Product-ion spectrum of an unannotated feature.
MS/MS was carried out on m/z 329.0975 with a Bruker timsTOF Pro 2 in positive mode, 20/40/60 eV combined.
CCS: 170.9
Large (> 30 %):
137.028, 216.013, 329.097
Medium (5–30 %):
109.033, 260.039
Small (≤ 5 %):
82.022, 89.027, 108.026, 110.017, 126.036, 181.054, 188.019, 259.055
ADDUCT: [M+H]+
NEUTRAL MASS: 328.0893
PRECURSOR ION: C14H18FN2O4S+
FRAGMENTS: 260.039 C10H11FNO4S+, 216.013 C8H7FNO3S+
FORMULA: C14H17FN2O4S
RDBE: 7
GROUPS: amide; aniline nitrogen; sulfonamide; benzene ring; morpholine; aryl fluoride
SMILES: O=C(c1ccc(F)c(NS(C)(=O)=O)c1)N1CCOCC12CC2
NAME: N-(2-fluoro-5-{7-oxa-4-azaspiro[2.5]octane-4-carbonyl}phenyl)methanesulfonamide
